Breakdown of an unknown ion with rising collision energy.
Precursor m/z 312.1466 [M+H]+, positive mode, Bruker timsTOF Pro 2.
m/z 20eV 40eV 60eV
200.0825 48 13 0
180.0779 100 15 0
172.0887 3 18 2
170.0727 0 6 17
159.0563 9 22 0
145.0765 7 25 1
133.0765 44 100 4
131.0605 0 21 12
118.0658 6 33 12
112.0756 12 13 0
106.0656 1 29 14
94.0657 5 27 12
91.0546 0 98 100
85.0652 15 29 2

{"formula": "C16H17N5O2", "smiles": "Cc1ccc(-c2noc(-c3cn(CC4(C)COC4)nn3)n2)cc1"}
